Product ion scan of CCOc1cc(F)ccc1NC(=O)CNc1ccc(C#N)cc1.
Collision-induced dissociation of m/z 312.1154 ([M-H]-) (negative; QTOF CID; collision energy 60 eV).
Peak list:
strong (>30%): 125.0283 126.0364 152.0156
medium (5-30%): 102.0352 106.0301
weak (<5%): 105.0213 117.0464 136.0232
CCS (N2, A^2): 175.6
